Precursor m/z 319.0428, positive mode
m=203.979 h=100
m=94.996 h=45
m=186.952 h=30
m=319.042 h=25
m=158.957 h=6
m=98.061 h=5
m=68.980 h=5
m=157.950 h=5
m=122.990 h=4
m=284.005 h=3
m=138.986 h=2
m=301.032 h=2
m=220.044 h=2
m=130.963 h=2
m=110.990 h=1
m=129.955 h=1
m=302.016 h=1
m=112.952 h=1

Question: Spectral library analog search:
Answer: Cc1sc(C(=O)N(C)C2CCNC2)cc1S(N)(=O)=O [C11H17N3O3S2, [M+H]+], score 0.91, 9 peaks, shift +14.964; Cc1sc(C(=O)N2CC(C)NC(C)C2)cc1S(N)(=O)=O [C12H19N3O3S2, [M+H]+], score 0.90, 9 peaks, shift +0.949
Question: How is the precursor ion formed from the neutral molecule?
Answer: [M+H]+
Question: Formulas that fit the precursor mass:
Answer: C11H14N2O5S2 (+3.5 ppm), C7H10F3N4O5P (+4.5 ppm), C16H8F2O5 (+4.9 ppm), C11H17ClF2O2S2 (+9.0 ppm), C16H14O3S2 (-9.2 ppm); 90 CHNOPSFCl formulas within 10 ppm
Question: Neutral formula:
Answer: C11H14N2O5S2
Question: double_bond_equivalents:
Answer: 6
Question: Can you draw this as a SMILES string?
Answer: Cc1sc(C(=O)N2CCC(C(=O)O)C2)cc1S(N)(=O)=O
Question: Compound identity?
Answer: 1-(5-methyl-4-sulfamoylthiophene-2-carbonyl)pyrrolidine-3-carboxylic acid
Question: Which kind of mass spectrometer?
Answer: Bruker timsTOF Pro 2
Question: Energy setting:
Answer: 20/40/60 eV combined
